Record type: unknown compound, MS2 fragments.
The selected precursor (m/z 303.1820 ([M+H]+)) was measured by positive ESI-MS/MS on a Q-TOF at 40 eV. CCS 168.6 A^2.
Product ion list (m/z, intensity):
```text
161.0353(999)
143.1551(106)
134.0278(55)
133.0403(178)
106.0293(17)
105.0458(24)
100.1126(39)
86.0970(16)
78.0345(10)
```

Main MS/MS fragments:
161.0353 C8H5N2O2+; 143.1551 C8H19N2+; 133.0403 C7H5N2O+; 100.1126 C6H14N+
Composition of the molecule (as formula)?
C16H22N4O2
Substructures:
amide, tertiary amine, furan, pyrazole
Structural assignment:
CCC1CN(C)CCCN1C(=O)c1cc(-c2ccoc2)n[nH]1
Chemical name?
2-ethyl-1-[3-(furan-3-yl)-1H-pyrazole-5-carbonyl]-4-methyl-1,4-diazepane
